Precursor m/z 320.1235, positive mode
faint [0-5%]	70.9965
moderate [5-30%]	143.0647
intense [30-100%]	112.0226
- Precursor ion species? [M+H]+
- Formula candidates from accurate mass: C16H18FN3OS (+2.4 ppm), C12H24ClF2NO2S (-6.9 ppm), C13H22FN3OS2 (-8.2 ppm); 48 CHNOPSFCl formulas within 10 ppm
- Empirical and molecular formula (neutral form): C16H18FN3OS
- What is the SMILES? Cc1nc(CN(C)C(=O)NC2CC2c2cccc(F)c2)cs1
- Which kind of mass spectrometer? Bruker timsTOF Pro 2
- CE: 40 eV
- CCS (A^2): 177.7
